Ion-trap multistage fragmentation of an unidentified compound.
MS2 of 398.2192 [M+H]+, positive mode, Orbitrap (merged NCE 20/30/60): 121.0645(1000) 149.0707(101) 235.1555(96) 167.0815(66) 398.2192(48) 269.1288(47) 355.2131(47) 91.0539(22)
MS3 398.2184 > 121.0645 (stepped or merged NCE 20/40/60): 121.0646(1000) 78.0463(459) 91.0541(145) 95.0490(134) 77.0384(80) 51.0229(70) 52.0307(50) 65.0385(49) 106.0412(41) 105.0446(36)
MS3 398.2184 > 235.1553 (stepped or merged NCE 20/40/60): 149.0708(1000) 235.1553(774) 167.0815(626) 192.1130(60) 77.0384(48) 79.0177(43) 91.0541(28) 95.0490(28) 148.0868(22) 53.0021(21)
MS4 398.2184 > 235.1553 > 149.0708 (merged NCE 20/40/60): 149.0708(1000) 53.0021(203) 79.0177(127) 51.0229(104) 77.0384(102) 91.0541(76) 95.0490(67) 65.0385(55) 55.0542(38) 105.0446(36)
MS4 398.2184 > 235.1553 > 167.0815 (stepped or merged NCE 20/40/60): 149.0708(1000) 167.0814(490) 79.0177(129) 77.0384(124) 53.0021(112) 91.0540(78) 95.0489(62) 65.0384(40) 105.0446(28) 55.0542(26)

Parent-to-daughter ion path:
C21H28N5O3+ -(C13H19N5O2)-> C8H9O+
C21H28N5O3+ -(C9H9NO2)-> C12H19N4O+ -(C4H10N2)-> C8H9N2O+
formula: C21H27N5O3
smiles: COc1ccc(CNC(=O)N2CCN(C(=O)c3cc4n(n3)CCCC4)CC2)cc1
